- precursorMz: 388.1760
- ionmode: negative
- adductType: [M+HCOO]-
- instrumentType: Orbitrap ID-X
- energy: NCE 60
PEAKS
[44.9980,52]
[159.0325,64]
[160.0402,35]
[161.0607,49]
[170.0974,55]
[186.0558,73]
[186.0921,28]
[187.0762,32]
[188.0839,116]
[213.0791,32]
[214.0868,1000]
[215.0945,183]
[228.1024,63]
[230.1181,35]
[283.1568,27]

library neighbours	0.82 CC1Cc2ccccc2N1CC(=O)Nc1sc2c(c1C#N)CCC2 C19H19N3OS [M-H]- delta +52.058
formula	C20H25NO4
precursor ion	C21H26NO6-
fragments	215.0945 C13H13NO2-; 214.0868 C13H12NO2-; 188.0839 C12H12O2-
smiles	COc1ccc(C2(C#N)CCC(C(=O)O)CC2)cc1OC1CCCC1
name	Cilomilast
